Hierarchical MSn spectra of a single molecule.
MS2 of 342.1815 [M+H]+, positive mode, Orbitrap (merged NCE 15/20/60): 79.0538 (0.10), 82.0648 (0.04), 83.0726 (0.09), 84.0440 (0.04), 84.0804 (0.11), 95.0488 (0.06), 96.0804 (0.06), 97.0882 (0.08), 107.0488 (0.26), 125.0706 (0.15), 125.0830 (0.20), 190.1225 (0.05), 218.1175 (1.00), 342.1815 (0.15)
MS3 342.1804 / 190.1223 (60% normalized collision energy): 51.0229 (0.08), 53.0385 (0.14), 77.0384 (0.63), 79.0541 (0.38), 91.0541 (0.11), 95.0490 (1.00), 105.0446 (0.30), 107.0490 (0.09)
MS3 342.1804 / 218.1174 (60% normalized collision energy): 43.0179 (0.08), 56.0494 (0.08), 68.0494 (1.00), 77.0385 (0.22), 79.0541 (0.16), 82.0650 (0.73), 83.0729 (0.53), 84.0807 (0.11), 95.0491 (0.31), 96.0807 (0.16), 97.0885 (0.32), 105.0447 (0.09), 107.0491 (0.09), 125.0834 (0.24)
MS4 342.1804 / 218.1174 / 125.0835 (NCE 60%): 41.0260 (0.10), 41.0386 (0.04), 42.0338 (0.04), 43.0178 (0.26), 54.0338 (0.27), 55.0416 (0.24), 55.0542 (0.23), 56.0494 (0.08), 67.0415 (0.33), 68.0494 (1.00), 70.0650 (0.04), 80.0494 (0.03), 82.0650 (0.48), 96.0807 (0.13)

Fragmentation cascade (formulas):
C19H24N3O3+, minus C7H8N2O2 gives C12H16NO+
C19H24N3O3+, minus C6H8N2O gives C13H16NO2+, minus C6H5O gives C7H11NO+
Formula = C19H23N3O3
Smiles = Cc1cc(OC2CCCN(C(=O)COc3ccccc3)C2)nc(C)n1
